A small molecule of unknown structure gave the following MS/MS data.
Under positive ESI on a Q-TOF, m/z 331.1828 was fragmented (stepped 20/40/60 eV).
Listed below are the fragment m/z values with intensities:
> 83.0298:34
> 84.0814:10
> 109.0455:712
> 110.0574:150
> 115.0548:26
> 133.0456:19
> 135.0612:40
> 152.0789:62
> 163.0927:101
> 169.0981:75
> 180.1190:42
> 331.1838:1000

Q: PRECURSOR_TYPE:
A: [M+H]+
Q: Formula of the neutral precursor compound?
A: C19H23FN2O2
Q: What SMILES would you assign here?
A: Cc1noc(C)c1CCC(=O)NCC1(c2ccc(F)cc2)CCC1
